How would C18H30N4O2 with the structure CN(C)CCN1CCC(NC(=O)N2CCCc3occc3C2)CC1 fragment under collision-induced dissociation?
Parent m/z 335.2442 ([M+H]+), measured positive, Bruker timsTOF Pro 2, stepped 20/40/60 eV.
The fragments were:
TALL (above 30% of base peak): 153.103 [C8H13N2O+]	198.161 [C10H20N3O+]	335.244 [C18H31N4O2+]
MEDIUM (5-30%): 72.081 [C4H10N+]	110.097 [C7H12N+]	136.076 [C8H10NO+]	290.187 [C16H24N3O2+]
SHORT (below 5%): 95.050 [C6H7O+]	138.092 [C8H12NO+]	164.071 [C9H10NO2+]	247.144 [C14H19N2O2+]
Ion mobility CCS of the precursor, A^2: 179.7
